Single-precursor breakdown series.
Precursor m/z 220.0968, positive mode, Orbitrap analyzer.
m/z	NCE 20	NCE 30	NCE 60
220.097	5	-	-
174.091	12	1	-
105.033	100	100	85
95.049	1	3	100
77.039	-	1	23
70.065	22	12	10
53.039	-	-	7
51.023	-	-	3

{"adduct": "[M+H]+", "fragments": "174.091 C11H12NO+, 105.033 C7H5O+, 77.039 C6H5+, 70.065 C4H8N+", "formula": "C12H13NO3", "smiles": "O=C(O)C1CCCN1C(=O)c1ccccc1", "name": "1-benzoylpyrrolidine-2-carboxylic acid"}
